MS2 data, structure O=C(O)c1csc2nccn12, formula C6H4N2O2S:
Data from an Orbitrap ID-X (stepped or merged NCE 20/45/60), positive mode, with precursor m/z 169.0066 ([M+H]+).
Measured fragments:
above 30% of base peak | 169.007 [C6H5N2O2S+] 81.045 125.017 [C5H5N2S+]
5-30% | 123.001 [C5H3N2S+] 83.990 109.015
below 5% | 101.005 54.034
